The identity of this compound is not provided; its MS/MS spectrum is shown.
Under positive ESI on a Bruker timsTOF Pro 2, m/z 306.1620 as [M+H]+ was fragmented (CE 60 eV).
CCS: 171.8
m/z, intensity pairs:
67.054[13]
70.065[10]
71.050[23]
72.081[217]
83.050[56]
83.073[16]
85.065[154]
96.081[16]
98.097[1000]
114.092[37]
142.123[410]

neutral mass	305.1540
precursor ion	C16H21FN3O2+
fragments	142.123 C8H16NO+; 98.097 C6H12N+; 85.065 C5H9O+; 83.050 C5H7O+; 72.081 C4H10N+
formula	C16H20FN3O2
rdbe	8
groups	tertiary amine; benzene ring; aryl fluoride
name	ethyl({[3-(2-fluorophenyl)-1,2,4-oxadiazol-5-yl]methyl})[(oxolan-2-yl)methyl]amine
smiles	CCN(Cc1nc(-c2ccccc2F)no1)CC1CCCO1
